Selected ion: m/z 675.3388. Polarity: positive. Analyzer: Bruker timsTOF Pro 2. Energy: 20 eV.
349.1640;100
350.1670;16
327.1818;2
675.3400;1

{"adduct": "[2M+Na]+", "formula": "C18H22N4O2", "fragments": "349.1640 C18H22N4NaO2+"}
